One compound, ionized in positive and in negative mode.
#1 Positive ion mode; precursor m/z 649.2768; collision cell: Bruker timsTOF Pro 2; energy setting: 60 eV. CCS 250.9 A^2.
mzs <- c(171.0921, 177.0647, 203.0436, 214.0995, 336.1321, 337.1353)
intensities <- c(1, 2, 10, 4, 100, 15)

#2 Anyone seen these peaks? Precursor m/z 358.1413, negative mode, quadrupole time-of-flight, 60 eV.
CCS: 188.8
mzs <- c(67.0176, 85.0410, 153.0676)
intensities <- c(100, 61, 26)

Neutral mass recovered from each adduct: 313.1438 from 649.2768 as [2M+Na]+; 313.1431 from 358.1413 as [M+HCOO]-.
1. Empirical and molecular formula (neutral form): C17H19N3O3
2. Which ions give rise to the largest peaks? from the [M+HCOO]- precursor, 153.0676 C7H9N2O2-, 85.0410 C3H5N2O-, 67.0176 C4H3O-
3. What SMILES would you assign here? O=C(NCCNC(=O)c1ccco1)NC1CCc2ccccc21
